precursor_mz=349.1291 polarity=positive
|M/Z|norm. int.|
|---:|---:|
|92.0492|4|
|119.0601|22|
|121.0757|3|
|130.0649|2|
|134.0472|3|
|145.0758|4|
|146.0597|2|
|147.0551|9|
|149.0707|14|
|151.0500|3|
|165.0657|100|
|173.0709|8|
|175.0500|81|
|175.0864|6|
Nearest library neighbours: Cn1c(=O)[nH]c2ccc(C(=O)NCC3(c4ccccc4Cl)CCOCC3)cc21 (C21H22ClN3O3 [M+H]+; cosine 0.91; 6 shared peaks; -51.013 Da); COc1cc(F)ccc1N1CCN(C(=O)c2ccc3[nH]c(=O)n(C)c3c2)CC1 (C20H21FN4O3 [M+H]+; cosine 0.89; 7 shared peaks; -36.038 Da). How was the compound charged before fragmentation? [M+H]+. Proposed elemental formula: C19H16N4O3. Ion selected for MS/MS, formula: C19H17N4O3+. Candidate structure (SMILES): Cc1ccc(NC(=O)c2ccc3[nH]c(=O)n(C)c3c2)cc1-c1ncco1. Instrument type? Orbitrap ID-X. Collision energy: 60% (normalized).
